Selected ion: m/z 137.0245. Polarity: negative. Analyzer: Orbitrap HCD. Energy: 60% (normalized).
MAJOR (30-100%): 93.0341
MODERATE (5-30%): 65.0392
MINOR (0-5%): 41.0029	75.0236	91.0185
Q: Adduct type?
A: [M-H]-
Q: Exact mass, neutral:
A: 138.0317
Q: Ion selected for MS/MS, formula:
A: C7H5O3-
Q: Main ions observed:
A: 93.0341 C6H5O-; 65.0392 C5H5-
Q: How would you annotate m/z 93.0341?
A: C6H5O-
Q: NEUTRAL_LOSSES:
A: CO2 (carbon dioxide) to 93.0341
Q: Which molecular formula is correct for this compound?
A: C7H6O3
Q: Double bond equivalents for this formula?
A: 5
Q: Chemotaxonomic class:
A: Benzenoids > Benzene and substituted derivatives > Benzoic acids and derivatives
Q: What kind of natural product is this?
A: Shikimates and Phenylpropanoids; Phenolic acids (C6-C1); Simple phenolic acids
Q: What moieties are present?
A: carboxylic acid; phenol; benzene ring
Q: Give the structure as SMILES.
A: O=C(O)c1ccc(O)cc1
Q: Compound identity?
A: 4-HYDROXYBENZOIC ACID
